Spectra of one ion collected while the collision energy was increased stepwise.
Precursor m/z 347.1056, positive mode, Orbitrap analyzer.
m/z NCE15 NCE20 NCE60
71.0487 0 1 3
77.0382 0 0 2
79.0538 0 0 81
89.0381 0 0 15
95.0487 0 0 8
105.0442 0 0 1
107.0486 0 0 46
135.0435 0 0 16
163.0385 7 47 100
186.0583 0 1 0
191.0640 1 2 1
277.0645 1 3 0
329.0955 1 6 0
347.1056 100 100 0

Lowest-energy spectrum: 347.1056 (C17H19N2O4S+) on top. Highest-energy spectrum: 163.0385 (C9H7O3+) on top.
adduct	[M+H]+
formula	C17H18N2O4S
smiles	C1CCOC1Cc1cnc(NC(=O)c2cccc(CC(=O)O)c2)s1
